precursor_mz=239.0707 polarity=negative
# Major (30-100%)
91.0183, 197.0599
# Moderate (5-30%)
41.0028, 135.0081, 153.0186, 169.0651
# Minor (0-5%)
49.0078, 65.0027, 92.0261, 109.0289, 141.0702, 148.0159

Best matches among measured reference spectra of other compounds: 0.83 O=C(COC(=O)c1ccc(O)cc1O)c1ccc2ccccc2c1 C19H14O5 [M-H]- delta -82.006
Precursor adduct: [M-H]-
Mass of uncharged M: 240.0786
Elemental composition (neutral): C15H12O3
Natural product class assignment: Shikimates and Phenylpropanoids / Flavonoids / Flavanones
SMILES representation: O=C1CC(c2ccccc2)Oc2cc(O)ccc21
What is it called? 7-hydroxyflavanone
MS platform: Orbitrap ID-X
CE: NCE 60%
